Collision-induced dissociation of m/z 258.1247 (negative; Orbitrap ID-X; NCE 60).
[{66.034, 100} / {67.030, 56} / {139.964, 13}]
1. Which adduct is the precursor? [M-H]-
2. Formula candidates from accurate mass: C14H17N3O2 (-0.4 ppm), C6H19ClFN7O (-1.5 ppm), C11H21ClF3N (+2.0 ppm), C7H17N9S (-3.0 ppm), C9H20F3N3S (-4.0 ppm); 8 CHNOPSFCl formulas within 5 ppm
3. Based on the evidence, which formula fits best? C14H17N3O2
4. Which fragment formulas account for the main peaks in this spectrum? 67.030 C3H3N2-, 66.034 C4H4N-
5. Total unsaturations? 8
6. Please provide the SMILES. CN(CCn1cccn1)C(C(=O)O)c1ccccc1
